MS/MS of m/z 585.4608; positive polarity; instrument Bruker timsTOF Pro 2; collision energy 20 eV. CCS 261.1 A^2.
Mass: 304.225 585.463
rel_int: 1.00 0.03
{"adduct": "[2M+Na]+", "formula": "C17H31NO2", "fragments": "304.225 C17H31NNaO2+"}
